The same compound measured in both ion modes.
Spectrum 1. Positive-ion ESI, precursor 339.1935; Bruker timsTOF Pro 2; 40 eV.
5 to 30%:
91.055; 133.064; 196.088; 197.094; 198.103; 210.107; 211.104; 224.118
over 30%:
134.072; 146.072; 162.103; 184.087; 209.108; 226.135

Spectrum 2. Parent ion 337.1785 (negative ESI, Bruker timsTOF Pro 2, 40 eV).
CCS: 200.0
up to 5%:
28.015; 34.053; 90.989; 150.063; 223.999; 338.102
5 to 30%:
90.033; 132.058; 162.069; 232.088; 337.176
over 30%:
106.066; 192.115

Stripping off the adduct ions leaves 338.1862 from 339.1935 as [M+H]+, 338.1858 from 337.1785 as [M-H]-.
Formula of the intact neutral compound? C18H22N6O
Which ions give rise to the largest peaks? from the [M+H]+ precursor, 226.135 C14H16N3+, 209.108 C14H13N2+, 184.087 C11H10N3+, 162.103 C9H12N3+, 146.072 C8H8N3+
Annotated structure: COCc1n[nH]c(C2CN(c3nc(C)ccc3C#N)CC2C2CC2)n1
